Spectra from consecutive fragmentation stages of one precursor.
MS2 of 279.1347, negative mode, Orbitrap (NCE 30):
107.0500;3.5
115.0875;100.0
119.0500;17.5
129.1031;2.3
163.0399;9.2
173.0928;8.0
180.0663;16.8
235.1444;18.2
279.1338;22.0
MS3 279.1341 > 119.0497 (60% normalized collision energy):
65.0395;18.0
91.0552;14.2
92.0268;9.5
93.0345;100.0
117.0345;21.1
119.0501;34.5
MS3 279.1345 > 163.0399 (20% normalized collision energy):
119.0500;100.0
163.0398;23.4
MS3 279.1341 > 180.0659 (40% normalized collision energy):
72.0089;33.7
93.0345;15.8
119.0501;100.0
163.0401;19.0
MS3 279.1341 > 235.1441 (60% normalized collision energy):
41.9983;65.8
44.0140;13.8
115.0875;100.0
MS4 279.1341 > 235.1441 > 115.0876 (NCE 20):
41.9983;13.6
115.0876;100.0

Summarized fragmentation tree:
C14H19N2O4- -(C6H12N2O3)-> C8H7O-
C14H19N2O4- -(C5H12N2O)-> C9H7O3-
C14H19N2O4- -(C5H9NO)-> C9H10NO3-
C14H19N2O4- -(CO2)-> C13H19N2O2- -(C8H8O)-> C5H11N2O-
adduct: [M-H]-
formula: C14H20N2O4
class: Carboxylic acids and derivatives / Amino acids, peptides, and analogues
name: Val-Tyr
smiles: CC(C)C(N)C(=O)NC(Cc1ccc(O)cc1)C(=O)O
